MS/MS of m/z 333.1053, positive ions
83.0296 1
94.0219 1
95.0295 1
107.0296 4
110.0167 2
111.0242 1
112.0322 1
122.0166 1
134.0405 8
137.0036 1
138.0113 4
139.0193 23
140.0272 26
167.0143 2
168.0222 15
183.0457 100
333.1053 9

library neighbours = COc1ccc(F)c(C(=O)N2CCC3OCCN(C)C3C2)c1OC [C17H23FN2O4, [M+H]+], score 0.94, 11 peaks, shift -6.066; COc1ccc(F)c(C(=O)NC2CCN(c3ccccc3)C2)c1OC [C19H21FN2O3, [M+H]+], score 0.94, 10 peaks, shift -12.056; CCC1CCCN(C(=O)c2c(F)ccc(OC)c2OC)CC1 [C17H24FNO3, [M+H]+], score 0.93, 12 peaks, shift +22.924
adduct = [M+H]+
candidate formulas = C17H14F2N2O3 (+2.3 ppm), C8H18ClFN6O5 (-9.3 ppm), C16H22ClFO2S (-9.9 ppm); 81 CHNOPSFCl formulas within 10 ppm
formula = C17H14F2N2O3
smiles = COc1ccc(F)c(C(=O)NCc2cc(C#N)ccc2F)c1OC
instrument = Bruker timsTOF Pro 2
collision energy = stepped 20/40/60 eV
ccs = 176.8
